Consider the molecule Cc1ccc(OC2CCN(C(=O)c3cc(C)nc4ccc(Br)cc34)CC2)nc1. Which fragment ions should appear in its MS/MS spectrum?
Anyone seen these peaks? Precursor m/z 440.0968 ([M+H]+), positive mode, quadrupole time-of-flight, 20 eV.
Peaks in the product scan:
110.0608 / 37.7
247.9703 / 12.5
251.1181 / 24.1
288.9968 / 39.9
331.0444 / 73.2
357.0241 / 5.2
440.0976 / 100.0
